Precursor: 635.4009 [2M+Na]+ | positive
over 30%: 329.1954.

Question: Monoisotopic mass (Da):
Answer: 306.2056
Question: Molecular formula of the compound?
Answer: C16H26N4O2
Question: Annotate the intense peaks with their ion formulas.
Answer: 329.1954 C16H26N4NaO2+
Question: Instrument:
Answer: Bruker timsTOF Pro 2
Question: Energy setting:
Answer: 40 eV
Question: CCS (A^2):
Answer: 260.3
